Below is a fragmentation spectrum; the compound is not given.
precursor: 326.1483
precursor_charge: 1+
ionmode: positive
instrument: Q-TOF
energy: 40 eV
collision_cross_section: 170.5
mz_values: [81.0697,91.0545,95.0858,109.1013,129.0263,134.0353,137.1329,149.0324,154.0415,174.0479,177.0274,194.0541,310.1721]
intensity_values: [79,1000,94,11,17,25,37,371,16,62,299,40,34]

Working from [M+H]+: M = 326.1483 - 1.0073 = 325.1410 Da.
Elemental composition C16H18F3N3O (+2.5 ppm, RDBE 8), picked from 37 formulas within 10 ppm.
Fragment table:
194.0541 C6H7F3N3O+, loss of C10H12
177.0274 C6H4F3N2O+, loss of C10H15N
174.0479 C6H6F2N3O+, loss of C10H13F
149.0324 C5H4F3N2+, loss of C11H15NO
91.0545 C7H7+, loss of C9H12F3N3O; benzyl/tropylium
Conclusion: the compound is CC(CCc1ccccc1)NC(=O)Cn1ccc(C(F)(F)F)n1, formula C16H18F3N3O.
